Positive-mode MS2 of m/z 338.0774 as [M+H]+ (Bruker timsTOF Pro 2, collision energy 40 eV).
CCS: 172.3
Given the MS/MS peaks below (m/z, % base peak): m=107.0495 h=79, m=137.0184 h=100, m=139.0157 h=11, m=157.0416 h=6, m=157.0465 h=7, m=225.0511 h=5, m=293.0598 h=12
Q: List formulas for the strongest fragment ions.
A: 157.0465 C8H7F2O+; 107.0495 C7H7O+
Q: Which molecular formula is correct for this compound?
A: C15H13F2N3O2S
Q: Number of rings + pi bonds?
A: 10
Q: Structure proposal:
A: c1cc(OC(F)F)ccc1CNC(=O)Cc1cn2ccsc2n1
